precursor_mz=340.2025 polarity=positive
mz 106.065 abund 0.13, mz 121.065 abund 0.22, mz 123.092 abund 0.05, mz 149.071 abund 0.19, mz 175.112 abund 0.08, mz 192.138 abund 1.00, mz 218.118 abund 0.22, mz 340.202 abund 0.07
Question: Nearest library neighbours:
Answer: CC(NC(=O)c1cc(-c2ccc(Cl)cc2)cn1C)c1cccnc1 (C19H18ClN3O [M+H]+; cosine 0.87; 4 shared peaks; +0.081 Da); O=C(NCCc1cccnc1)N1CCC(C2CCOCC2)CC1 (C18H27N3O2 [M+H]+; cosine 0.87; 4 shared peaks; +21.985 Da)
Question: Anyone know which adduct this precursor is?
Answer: [M+H]+
Question: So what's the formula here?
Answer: C20H25N3O2
Question: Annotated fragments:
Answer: 218.118 C13H16NO2+; 192.138 C12H18NO+; 175.112 C12H15O+; 149.071 C8H9N2O+; 123.092 C7H11N2+; 121.065 C8H9O+; 106.065 C7H8N+
Question: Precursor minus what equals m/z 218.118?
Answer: C7H10N2
Question: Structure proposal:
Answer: COc1ccccc1CC1CCCN1C(=O)NCCc1cccnc1
Question: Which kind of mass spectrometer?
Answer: Orbitrap ID-X
Question: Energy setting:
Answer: NCE 30
